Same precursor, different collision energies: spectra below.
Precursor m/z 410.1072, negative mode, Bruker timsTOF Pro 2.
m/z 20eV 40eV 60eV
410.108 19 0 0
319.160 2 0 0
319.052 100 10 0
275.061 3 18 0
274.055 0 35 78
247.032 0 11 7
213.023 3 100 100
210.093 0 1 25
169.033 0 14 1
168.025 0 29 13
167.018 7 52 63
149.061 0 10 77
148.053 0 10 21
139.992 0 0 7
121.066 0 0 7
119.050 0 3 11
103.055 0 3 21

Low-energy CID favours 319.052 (C15H13NO5S-), whereas high-energy CID favours 213.023 (C9H9O4S-).
ADDUCT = [M-H]-
FORMULA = C22H21NO5S
SMILES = O=C(O)CCc1ccc(S(=O)(=O)Nc2ccc(OCc3ccccc3)cc2)cc1
